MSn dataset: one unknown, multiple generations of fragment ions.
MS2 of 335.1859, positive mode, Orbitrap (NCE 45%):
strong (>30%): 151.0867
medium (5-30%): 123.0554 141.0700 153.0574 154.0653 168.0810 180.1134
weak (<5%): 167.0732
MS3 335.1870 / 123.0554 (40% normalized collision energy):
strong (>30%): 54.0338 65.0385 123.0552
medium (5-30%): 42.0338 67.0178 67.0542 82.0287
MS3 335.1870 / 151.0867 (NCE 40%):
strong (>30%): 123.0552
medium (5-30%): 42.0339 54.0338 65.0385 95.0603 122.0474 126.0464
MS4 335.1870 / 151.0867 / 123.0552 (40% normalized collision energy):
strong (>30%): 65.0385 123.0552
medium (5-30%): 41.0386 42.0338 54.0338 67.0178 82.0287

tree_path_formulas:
C20H23N4O+, minus C14H16N2 gives C6H7N2O+
C20H23N4O+, minus C12H12N2 gives C8H11N2O+, minus C2H4 gives C6H7N2O+
{"adduct": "[M+H]+", "formula": "C20H22N4O", "smiles": "C1C=C(c2ccc(C#N)cc2)CCN1C(=O)c1c(C)nn(CC)c1C"}
